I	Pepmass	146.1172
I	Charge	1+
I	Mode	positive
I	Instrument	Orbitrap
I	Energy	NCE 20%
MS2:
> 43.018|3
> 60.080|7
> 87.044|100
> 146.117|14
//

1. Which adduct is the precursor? [M]+
2. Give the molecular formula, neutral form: C7H16NO2+
3. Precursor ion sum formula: C7H16NO2+
4. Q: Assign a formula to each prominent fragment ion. 87.044 C4H7O2+; 60.080 C3H10N+; 43.018 C2H3O+
5. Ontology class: Quaternary ammonium salts
6. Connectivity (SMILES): C[N+](C)(C)CCOC(C)=O
7. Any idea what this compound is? acetylcholine
8. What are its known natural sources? Homo sapiens
